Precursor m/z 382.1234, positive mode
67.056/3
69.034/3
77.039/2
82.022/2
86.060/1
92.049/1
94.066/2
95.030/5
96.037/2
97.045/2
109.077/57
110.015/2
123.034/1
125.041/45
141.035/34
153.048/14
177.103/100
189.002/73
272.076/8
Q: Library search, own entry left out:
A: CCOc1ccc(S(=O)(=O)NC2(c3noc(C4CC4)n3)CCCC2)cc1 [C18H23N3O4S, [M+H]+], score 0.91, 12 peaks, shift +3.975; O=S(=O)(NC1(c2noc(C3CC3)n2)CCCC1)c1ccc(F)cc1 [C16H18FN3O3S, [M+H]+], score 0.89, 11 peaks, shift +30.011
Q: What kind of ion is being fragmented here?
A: [M+H]+
Q: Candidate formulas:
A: C17H20FN3O4S (+0.7 ppm), C10H24ClN3O10 (+2.9 ppm), C16H25ClFNO4S (-4.1 ppm), C15H23ClF2N3O2P (-6.1 ppm), C16H23Cl2F2N3O (-6.6 ppm); 126 CHNOPSFCl formulas within 10 ppm
Q: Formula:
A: C17H20FN3O4S
Q: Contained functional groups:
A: methoxy; sulfonamide; benzene ring; aryl fluoride
Q: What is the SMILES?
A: COc1ccc(S(=O)(=O)NC2(c3noc(C4CC4)n3)CCCC2)cc1F
Q: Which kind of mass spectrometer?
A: Bruker timsTOF Pro 2
Q: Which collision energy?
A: 40 eV
Q: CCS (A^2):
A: 186.4
